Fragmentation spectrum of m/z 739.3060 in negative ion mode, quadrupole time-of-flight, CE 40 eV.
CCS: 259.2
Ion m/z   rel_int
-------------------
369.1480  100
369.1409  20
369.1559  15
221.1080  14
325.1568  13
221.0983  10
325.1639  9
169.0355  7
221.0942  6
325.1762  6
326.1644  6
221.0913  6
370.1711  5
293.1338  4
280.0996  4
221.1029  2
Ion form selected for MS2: [2M-H]-
From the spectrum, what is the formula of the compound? C17H26N2O5S
Annotated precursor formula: C34H51N4O10S2-
Main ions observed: 369.1480 C17H25N2O5S-; 280.0996 C14H18NO3S-
Assigned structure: COC1CC(CN(C)S(=O)(=O)c2cc(C(=O)O)c(C)cc2C)N(C)C1
Compound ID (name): 5-({[(2S,4S)-4-methoxy-1-methylpyrrolidin-2-yl]methyl}(methyl)sulfamoyl)-2,4-dimethylbenzoic acid
